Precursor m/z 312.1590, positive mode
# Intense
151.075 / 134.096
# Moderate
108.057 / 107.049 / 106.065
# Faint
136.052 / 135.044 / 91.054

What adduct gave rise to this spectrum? [M+H]+. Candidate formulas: C19H21NO3 (-1.3 ppm), C14H21F4NO2 (+2.8 ppm), C14H30ClNS2 (+2.9 ppm), C12H21N7OS (-3.6 ppm), C14H24F3NOS (-4.3 ppm); 15 CHNOPSFCl formulas within 5 ppm. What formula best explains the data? C19H21NO3. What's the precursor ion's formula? C19H22NO3+. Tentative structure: COc1ccc(CC(=O)Nc2ccc3c(c2)CCC3)cc1OC. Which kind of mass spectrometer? Orbitrap ID-X. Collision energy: NCE 60%.
